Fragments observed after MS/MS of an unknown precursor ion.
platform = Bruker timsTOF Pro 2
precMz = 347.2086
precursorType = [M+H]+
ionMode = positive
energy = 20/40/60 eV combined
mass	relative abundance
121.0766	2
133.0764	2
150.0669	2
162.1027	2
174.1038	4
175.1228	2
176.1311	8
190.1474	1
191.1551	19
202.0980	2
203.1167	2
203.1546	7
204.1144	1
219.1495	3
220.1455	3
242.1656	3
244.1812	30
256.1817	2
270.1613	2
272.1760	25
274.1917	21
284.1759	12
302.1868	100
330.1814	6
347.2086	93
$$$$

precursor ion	C18H27N4O3+
neutral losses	H3N (ammonia) to 330.1814, CH3NO (formamide (or NH3 + CO)) to 302.1868
formula	C18H26N4O3
groups	amide; aniline nitrogen; pyridine; piperidine
smiles	CC1CCCN(c2cc(C(=O)NC3(C(N)=O)CCOCC3)ccn2)C1
name	N-(4-carbamoyloxan-4-yl)-2-(3-methylpiperidin-1-yl)pyridine-4-carboxamide
